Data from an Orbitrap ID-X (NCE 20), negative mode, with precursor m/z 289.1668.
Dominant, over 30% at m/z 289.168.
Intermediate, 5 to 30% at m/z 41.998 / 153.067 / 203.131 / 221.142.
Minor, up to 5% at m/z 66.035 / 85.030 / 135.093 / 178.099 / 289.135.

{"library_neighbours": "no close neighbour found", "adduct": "[M-H]-", "formula": "C15H22N4O2", "fragments": "221.142 C11H17N4O-, 153.067 C7H9N2O2-, 41.998 CNO-", "diagnostic_ions": "41.998 = cyanate", "smiles": "CC(C)c1cc(C(=O)N2CCN(C(=O)C3CC3)CC2)n[nH]1"}
